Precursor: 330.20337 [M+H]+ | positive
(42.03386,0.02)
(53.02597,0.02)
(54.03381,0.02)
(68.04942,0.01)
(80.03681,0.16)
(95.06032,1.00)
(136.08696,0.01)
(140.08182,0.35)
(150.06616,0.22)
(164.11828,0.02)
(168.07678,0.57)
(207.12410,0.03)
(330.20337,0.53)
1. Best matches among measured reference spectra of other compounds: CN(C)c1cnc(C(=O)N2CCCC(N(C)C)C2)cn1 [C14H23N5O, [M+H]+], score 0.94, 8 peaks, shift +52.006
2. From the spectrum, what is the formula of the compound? C16H23N7O
3. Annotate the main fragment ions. 207.12410 C10H15N4O+; 150.06616 C7H8N3O+; 95.06032 C5H7N2+; 80.03681 C4H4N2+
4. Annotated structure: CCn1cnnc1C1CCCN(C(=O)c2cnc(N(C)C)cn2)C1
5. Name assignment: 5-[3-(4-ethyl-4H-1,2,4-triazol-3-yl)piperidine-1-carbonyl]-N,N-dimethylpyrazin-2-amine
6. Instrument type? Orbitrap ID-X, MSn scans merged into one pseudo-MS2
7. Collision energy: NCE 20/30/40/45/60 merged
